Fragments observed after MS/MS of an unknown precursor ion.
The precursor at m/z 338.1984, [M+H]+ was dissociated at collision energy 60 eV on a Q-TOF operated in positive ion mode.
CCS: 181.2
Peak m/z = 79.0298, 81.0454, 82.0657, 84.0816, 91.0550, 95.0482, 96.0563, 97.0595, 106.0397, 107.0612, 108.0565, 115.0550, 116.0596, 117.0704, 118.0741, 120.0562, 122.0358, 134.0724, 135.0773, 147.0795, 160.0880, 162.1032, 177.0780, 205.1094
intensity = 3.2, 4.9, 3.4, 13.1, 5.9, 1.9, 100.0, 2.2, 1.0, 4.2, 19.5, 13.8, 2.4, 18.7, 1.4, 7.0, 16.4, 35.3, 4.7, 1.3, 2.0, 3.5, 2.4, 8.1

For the [M+H]+ case the neutral comes to 338.1984 - 1.0073 = 337.1911 Da.
Even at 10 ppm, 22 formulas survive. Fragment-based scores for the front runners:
C16H24FN5O2 -0.8 ppm, 96%
C17H28N3O2P -2.3 ppm, 92%
C19H23N5O +2.6 ppm, 96%
C16H27N5OS -7.4 ppm, 96%
Tied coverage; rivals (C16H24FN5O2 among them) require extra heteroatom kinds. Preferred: C19H23N5O, +2.6 ppm, RDBE 11.
Explaining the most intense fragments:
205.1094 C10H13N4O+, loss of C9H11N
134.0724 C7H8N3+, loss of C12H16N2O
117.0704 C9H9+, loss of C10H15N5O
115.0550 C9H7+, loss of C10H17N5O
108.0565 C5H6N3+, loss of C14H18N2O
96.0563 C4H6N3+, loss of C15H18N2O
84.0816 C5H10N+, loss of C14H14N4O; tetrahydropyridinium (piperidine type)
Fragments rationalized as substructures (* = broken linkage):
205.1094 *C(=O)N1CCC(Nc2cccnn2)CC1
117.0704 *C1Cc2ccccc2C1
115.0550 *C1Cc2ccccc2C1
108.0565 *C(*)Nc1cccnn1
Candidate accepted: n1ncccc1NC1CCN(C(=O)NC2Cc3ccccc3C2)CC1, C19H23N5O.
